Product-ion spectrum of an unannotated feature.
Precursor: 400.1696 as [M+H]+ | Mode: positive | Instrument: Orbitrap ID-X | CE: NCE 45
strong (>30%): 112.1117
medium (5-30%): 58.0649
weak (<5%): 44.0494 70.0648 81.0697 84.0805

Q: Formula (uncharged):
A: C18H26FN3O4S
Q: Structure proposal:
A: c1(C(=O)O)cc(F)cc(S(=O)(=O)N2CCN(CC3CCCCN3C)CC2)c1
Q: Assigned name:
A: 3-fluoro-5-({4-[(1-methylpiperidin-2-yl)methyl]piperazin-1-yl}sulfonyl)benzoic acid
